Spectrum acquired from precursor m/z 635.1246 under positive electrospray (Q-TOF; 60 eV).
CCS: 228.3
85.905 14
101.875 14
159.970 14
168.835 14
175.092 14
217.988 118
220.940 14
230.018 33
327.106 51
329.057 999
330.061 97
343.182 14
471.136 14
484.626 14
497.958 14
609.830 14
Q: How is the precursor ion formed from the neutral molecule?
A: [2M+Na]+
Q: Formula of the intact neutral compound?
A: C14H14N2O4S
Q: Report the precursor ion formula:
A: C28H28N4NaO8S2+
Q: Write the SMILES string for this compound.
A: O=C(O)C1CCCN(C(=O)c2csc(-c3ccoc3)n2)C1
